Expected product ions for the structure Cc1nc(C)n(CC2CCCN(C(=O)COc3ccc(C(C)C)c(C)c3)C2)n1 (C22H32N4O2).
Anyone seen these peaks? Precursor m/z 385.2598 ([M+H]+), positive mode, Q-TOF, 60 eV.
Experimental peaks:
  77.039;0.126 "C6H5+"
  82.066;0.096 "C5H8N+"
  91.055;0.244 "C7H7+"
  93.070;0.171 "C7H9+"
  96.081;0.173 "C6H10N+"
  98.072;0.270 "C4H8N3+"
  105.070;1.000 "C8H9+"
  110.072;0.162 "C5H8N3+"
  121.065;0.453 "C8H9O+"
  133.102;0.339 "C10H13+"
  135.081;0.098 "C9H11O+"
  136.087;0.116 "C7H10N3+"
  150.104;0.101 "C8H12N3+"
  163.112;0.162 "C11H15O+"
  164.118;0.129 "C9H14N3+"
  193.146;0.105 "C10H17N4+"
CCS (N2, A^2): 196.5
